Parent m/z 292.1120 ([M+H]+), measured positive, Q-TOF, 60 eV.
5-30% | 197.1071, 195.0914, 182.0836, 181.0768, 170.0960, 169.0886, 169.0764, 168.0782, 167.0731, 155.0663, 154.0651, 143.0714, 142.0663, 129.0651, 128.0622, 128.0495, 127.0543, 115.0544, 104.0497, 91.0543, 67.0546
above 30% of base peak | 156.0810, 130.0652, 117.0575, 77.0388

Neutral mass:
291.1041
Molecular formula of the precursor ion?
C14H18N3O2S+
Assign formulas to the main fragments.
181.0768 C12H9N2+; 154.0651 C11H8N+; 77.0388 C6H5+
Propose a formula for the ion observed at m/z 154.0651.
C11H8N+
Seeing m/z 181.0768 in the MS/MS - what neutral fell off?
C2H9NO2S
Fingerprint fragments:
77.0388 = phenyl
Top-ranked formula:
C14H17N3O2S
From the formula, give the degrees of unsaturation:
8
Which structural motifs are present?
sulfonamide; benzene ring; pyrazole
Deduced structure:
CS(=O)(=O)NCc1nn(-c2ccccc2)c2c1CCC2
